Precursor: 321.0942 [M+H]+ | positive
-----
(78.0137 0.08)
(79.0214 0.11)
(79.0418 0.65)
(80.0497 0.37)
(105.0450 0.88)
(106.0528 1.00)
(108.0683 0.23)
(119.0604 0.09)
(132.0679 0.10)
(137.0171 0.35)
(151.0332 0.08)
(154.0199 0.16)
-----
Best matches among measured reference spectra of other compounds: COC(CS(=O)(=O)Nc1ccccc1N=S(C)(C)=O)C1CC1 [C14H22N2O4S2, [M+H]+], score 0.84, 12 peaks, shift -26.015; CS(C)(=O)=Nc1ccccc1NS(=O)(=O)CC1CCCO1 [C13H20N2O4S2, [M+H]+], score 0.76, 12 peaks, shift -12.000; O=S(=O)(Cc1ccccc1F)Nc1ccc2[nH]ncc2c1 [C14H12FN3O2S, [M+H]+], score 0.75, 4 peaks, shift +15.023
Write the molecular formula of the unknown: C12H20N2O4S2
Determine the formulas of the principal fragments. 137.0171 C6H5N2S+; 79.0214 C2H7OS+; 78.0137 C2H6OS+
Which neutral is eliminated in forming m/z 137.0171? C6H16O4S
Give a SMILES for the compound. COC(C)CS(=O)(=O)Nc1ccccc1N=S(C)(C)=O
Instrument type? Bruker timsTOF Pro 2
CE: 60 eV
CCS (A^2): 166.2
